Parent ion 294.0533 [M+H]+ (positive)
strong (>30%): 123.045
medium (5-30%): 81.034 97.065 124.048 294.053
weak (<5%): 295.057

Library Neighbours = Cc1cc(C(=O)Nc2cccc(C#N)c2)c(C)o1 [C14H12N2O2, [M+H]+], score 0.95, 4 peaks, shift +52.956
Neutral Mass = 293.0455
Formula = C14H12ClNO4
Smiles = Cc1cc(C(=O)Nc2ccc(C(=O)O)c(Cl)c2)c(C)o1
Instrument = Bruker timsTOF Pro 2
Collision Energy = stepped 20/40/60 eV
Ccs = 169.9
